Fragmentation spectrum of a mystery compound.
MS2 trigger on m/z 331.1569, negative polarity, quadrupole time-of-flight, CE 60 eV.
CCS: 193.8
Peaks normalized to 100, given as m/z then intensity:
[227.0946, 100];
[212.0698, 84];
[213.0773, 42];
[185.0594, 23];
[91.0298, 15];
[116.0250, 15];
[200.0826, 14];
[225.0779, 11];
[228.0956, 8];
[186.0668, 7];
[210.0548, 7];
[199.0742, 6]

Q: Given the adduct [M-H]-, what is the neutral mass? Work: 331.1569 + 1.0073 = 332.1642 Da.
Against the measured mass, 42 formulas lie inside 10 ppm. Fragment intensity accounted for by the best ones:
C12H22ClFN8 +0.5 ppm, 94%
C20H20N4O +1.4 ppm, 100%
C17H21FN4O2 -2.0 ppm, 100%
C10H18F2N10O +2.6 ppm, 100%
C17H24N4OS -8.7 ppm, 97%
Result: C20H20N4O (+1.4 ppm, RDBE 13). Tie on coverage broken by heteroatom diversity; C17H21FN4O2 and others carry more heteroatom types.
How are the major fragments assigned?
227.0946 C12H11N4O-, loss of C8H8
225.0779 C12H9N4O-, loss of C8H10
213.0773 C11H9N4O-, loss of C9H10
212.0698 C11H8N4O-, loss of C9H11
210.0548 C11H6N4O-, loss of C9H13
200.0826 C11H10N3O-, loss of C9H9N
186.0668 C10H8N3O-, loss of C10H11N
185.0594 C10H7N3O-, loss of C10H12N
91.0298 C5H3N2-, loss of C15H16N2O
Structure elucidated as CCc1cc(=O)[nH]c(-c2ccc(N3CCc4ccccc4C3)nc2)n1; its formula is C20H20N4O.
